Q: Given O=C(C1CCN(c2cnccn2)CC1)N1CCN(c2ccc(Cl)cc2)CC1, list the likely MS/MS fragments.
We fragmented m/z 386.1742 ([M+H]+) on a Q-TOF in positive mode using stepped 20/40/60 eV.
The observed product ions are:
108.056: 47 (C5H6N3+), 134.072: 14 (C7H8N3+), 162.103: 37 (C9H12N3+), 190.098: 70 (C10H12N3O+), 197.085: 8 (C10H14ClN2+), 386.174: 100 (C20H25ClN5O+)
